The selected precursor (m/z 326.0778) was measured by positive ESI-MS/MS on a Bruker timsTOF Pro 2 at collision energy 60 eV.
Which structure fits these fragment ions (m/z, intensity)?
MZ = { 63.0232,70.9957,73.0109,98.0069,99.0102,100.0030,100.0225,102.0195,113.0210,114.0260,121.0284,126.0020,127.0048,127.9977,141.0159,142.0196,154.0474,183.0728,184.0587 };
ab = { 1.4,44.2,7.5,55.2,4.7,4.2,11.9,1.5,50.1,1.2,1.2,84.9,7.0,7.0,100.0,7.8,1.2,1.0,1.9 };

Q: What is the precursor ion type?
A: [M+H]+
Q: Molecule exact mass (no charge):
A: 325.0697
Q: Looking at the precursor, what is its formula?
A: C14H14F2N3O2S+
Q: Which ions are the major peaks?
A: 113.0210 C6H3F2+
Q: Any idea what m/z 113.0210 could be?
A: C6H3F2+
Q: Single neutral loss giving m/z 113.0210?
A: C8H11N3O2S
Q: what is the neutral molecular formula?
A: C14H13F2N3O2S
Q: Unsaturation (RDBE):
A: 9
Q: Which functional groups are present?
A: amide; benzene ring; thiazole; aryl fluoride
Q: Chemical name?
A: 2,4-difluoro-N-{2-[(4-methyl-1,3-thiazol-5-yl)formamido]ethyl}benzamide
Q: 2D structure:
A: Cc1ncsc1C(=O)NCCNC(=O)c1ccc(F)cc1F
